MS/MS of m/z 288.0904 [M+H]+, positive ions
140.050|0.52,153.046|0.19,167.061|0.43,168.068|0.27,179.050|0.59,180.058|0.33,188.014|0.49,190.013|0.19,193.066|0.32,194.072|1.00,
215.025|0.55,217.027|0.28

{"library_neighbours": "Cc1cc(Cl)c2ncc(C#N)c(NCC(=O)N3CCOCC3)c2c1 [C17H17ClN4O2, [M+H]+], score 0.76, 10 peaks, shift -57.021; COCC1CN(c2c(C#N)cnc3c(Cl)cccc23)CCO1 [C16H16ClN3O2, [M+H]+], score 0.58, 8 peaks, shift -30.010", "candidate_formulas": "C15H14ClN3O (+2.0 ppm), C7H18ClN5O3S (+4.3 ppm), C8H16F2N3O4P (-5.3 ppm), C8H10F5N5O (+9.0 ppm); 36 CHNOPSFCl formulas within 10 ppm", "formula": "C15H14ClN3O", "groups": "alcohol; nitrile; benzene ring; pyridine; aryl chloride", "smiles": "C(#N)c1cnc2c(Cl)cc(C)cc2c1N1CC(CO)C1", "name": "8-chloro-4-[3-(hydroxymethyl)azetidin-1-yl]-6-methylquinoline-3-carbonitrile", "instrument": "Bruker timsTOF Pro 2", "collision_energy": "60 eV", "ccs": "165.5"}
